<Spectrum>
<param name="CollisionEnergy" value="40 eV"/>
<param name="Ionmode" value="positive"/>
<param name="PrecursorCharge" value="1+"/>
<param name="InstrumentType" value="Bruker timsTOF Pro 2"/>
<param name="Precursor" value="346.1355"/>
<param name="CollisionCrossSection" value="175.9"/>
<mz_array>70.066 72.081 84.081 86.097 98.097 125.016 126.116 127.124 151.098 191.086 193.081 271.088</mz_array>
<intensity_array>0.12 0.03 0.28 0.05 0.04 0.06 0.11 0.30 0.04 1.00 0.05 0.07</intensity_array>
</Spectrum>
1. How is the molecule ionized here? [M+H]+
2. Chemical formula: C15H24ClN3O2S
3. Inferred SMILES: CCN1CCCN(S(=O)(=O)N(C)Cc2ccc(Cl)cc2)CC1
